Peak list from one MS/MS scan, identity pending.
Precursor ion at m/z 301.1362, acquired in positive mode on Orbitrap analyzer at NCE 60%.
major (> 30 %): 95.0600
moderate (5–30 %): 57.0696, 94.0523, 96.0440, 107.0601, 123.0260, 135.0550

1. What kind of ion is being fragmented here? [M+H]+
2. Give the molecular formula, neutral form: C17H20N2OS
3. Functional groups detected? amide; thioether; benzene ring; pyridine
4. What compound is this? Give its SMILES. CC(C)(C)c1ccc(SCC(=O)Nc2ccccn2)cc1
